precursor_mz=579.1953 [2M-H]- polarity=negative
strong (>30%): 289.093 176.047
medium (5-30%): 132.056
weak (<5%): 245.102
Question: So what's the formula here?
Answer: C13H14N4O4
Question: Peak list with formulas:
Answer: 132.056 C7H6N3-
Question: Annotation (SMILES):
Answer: Cn1nnc2cc(C(=O)N3CCOCC3C(=O)O)ccc21
Question: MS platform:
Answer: Bruker timsTOF Pro 2
Question: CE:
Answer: 40 eV
Question: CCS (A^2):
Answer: 223.2
